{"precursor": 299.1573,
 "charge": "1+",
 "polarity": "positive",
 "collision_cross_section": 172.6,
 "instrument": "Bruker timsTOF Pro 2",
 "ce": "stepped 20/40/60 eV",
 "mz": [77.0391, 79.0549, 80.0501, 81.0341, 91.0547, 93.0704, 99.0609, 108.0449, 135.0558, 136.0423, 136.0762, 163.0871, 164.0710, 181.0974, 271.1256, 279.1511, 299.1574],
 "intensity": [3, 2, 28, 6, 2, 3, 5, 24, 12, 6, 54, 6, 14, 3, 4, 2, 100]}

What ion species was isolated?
[M+H]+
Anyone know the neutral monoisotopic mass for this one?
298.1493
Q: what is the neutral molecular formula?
C15H20F2N2O2
Fragment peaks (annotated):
164.0710 C9H10NO2+, 163.0871 C9H11N2O+, 136.0762 C8H10NO+, 135.0558 C7H7N2O+, 108.0449 C6H6NO+
Structure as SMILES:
CCOc1cccc(CC(=O)NC2CCCC(F)(F)C2)n1
Identify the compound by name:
N-(3,3-difluorocyclohexyl)-2-(6-ethoxypyridin-2-yl)acetamide
